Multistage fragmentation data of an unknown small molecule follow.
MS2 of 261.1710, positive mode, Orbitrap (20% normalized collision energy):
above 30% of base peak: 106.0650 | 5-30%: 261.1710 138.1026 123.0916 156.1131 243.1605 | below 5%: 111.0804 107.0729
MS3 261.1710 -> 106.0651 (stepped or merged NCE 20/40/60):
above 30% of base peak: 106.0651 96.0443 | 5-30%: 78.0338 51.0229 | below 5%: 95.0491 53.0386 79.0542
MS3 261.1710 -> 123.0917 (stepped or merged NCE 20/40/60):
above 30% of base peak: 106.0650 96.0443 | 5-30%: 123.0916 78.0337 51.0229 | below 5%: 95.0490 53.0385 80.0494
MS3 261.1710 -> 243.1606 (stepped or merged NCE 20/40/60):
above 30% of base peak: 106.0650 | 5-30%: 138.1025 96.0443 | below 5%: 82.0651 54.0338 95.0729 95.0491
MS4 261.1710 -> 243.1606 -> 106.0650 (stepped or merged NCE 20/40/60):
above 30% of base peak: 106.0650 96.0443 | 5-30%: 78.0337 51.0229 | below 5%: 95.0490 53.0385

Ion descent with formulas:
C14H21N4O+ -(C7H13N3O)-> C7H8N+
C14H21N4O+ -(C7H10N2O)-> C7H11N2+
C14H21N4O+ -(H2O)-> C14H19N4+ -(C7H11N3)-> C7H8N+
ADDUCT	[M+H]+
FORMULA	C14H20N4O
SMILES	CC(C)C(O)Cc1cn(C(C)c2ccccn2)nn1
NAME	3-methyl-1-{1-[(1S)-1-(pyridin-2-yl)ethyl]-1H-1,2,3-triazol-4-yl}butan-2-ol
